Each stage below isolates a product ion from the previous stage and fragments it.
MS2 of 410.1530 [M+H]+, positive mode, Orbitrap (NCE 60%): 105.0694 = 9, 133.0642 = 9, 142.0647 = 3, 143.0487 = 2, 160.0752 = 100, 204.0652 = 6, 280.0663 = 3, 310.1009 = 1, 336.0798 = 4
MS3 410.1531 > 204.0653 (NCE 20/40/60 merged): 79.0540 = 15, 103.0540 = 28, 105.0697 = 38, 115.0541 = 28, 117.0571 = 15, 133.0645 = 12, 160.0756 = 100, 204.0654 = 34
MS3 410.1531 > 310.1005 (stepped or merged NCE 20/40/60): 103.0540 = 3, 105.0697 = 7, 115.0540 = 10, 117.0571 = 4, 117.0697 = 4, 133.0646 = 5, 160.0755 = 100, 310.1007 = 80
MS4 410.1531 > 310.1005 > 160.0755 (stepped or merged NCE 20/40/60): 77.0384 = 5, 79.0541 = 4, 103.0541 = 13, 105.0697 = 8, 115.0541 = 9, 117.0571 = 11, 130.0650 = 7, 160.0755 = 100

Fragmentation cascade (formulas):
C22H24N3O3S+ -(C11H14N2S)-> C11H10NO3+
C22H24N3O3S+ -(C5H8O2)-> C17H16N3OS+ -(C7H6N2S)-> C10H10NO+
Formula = C22H23N3O3S
Smiles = CC(C)(C)OC(=O)N1CCc2cccc(C(=O)Nc3nc4ccccc4s3)c2C1
